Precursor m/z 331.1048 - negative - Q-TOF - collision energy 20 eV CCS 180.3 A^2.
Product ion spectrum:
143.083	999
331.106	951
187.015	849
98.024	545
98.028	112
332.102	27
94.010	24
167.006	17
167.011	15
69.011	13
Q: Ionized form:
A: [M-H]-
Q: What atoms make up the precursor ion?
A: C13H17F2N4O2S-
Q: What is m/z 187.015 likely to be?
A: C7H5F2N2S-
Q: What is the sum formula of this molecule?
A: C13H18F2N4O2S
Q: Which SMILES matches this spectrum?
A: CN(C)CC(CO)NC(=O)c1cc2c(C(F)F)nn(C)c2s1
